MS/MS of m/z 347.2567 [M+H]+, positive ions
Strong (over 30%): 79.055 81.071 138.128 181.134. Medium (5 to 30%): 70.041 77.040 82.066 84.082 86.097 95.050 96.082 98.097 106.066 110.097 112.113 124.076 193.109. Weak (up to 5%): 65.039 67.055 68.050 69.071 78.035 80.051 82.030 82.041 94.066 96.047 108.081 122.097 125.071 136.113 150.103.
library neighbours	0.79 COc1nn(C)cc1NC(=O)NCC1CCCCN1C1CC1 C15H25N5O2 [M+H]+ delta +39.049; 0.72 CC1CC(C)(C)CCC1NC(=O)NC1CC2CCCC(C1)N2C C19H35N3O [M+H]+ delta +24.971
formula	C18H30N6O
diagnostic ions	84.082 = tetrahydropyridinium (piperidine type)
smiles	O=C(NC1CC(N2CCCCC2)C1)N1CCC(Cn2cncn2)CC1
instrument	Bruker timsTOF Pro 2
collision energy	60 eV
